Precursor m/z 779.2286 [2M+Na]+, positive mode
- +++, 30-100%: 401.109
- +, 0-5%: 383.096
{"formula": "C19H17F3N2O3", "rdbe": "11", "instrument": "Bruker timsTOF Pro 2", "collision_energy": "60 eV", "ccs": "262.8"}
